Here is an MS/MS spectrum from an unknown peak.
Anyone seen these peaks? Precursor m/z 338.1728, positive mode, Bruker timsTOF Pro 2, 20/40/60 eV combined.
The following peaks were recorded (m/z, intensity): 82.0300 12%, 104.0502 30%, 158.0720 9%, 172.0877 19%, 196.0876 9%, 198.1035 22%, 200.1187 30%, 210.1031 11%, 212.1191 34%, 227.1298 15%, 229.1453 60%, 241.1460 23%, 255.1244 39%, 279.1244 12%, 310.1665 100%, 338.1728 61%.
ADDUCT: [M+H]+
FORMULA: C17H19N7O
NAME: 1-(1-methyl-1H-1,2,3-triazole-5-carbonyl)-3-(3-phenyl-1H-1,2,4-triazol-5-yl)piperidine
SMILES: c1cccc(-c2n[nH]c(C3CCCN(C(=O)c4cnnn4C)C3)n2)c1
